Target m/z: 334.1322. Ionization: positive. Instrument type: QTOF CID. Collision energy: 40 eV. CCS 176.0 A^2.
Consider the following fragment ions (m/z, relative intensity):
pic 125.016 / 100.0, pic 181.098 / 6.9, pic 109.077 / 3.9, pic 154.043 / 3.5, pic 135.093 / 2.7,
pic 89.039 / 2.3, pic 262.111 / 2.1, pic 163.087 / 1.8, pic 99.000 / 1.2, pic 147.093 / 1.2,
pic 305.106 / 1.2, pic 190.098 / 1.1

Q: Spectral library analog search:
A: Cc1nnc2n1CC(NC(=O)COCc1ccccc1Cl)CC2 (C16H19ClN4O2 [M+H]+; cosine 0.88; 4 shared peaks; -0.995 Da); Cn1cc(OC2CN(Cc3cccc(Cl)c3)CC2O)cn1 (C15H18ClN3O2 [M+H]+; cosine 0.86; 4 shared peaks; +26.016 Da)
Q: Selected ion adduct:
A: [M+H]+
Q: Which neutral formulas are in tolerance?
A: C17H20ClN3O2 (+1.6 ppm), C15H24FNO2S2 (+5.0 ppm), C12H22F3NO4S (+8.3 ppm); 58 CHNOPSFCl formulas within 10 ppm
Q: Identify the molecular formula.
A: C17H20ClN3O2
Q: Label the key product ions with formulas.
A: 181.098 C9H13N2O2+; 154.043 C8H9ClN+; 125.016 C7H6Cl+; 109.077 C6H9N2+
Q: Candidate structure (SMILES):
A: Cc1c(C2CN(Cc3ccccc3Cl)CC2C(=O)O)cnn1C
